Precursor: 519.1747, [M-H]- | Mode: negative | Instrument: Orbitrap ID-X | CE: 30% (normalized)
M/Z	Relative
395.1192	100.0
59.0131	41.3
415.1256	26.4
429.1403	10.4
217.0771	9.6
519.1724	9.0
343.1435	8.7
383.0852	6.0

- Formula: C26H27F3N2O6
- Putative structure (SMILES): CC(C)(CO)c1cc2cc(NC(=O)C3(c4ccc5c(c4)OC(F)(F)O5)CC3)c(F)cc2n1CC(O)CO
- Proper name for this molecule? Tezacaftor
